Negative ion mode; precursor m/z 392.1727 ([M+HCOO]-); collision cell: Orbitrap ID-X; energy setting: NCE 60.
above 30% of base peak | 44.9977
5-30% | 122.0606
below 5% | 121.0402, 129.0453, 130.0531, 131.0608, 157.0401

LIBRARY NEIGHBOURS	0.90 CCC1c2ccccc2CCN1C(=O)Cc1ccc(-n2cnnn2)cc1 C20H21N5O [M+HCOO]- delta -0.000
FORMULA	C20H21N5O
FRAGMENTS	122.0606 C7H8NO-
SMILES	CC1(c2ccccc2)CC(NC(=O)Cc2ccc(-n3cnnn3)cc2)C1
